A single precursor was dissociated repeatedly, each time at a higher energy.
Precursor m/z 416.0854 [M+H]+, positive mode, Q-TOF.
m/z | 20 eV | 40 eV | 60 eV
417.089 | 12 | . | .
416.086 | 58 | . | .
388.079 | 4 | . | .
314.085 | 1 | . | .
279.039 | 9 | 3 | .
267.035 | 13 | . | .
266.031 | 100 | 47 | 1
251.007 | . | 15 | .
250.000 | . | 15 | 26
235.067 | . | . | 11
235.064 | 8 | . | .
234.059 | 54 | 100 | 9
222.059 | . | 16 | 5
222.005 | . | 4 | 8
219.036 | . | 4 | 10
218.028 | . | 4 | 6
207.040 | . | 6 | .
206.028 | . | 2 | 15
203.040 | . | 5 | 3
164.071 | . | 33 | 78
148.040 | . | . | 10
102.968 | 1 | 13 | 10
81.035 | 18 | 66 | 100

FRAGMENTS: 250.000 C11H8NO2S2+, 234.059 C12H12NO2S+, 222.059 C11H12NO2S+, 206.028 C10H8NO2S+, 81.035 C5H5O+
FORMULA: C18H17N5O3S2
SMILES: COc1ccc(-c2nc(CSc3nnnn3Cc3ccco3)cs2)cc1OC
